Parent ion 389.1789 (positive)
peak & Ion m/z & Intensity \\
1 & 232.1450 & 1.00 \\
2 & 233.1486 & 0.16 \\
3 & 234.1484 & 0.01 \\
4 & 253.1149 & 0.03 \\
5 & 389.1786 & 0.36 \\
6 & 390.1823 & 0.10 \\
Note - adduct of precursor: [M+H]+. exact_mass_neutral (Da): 388.1711. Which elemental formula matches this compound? C20H22F2N4O2. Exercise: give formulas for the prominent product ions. 253.1149 C13H15F2N2O+. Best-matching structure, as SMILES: C1CCCN(CC(=O)NCc2cccnc2)C1C(=O)Nc1cc(F)cc(F)c1. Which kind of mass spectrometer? Bruker timsTOF Pro 2. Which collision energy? 20 eV. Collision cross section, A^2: 185.6.
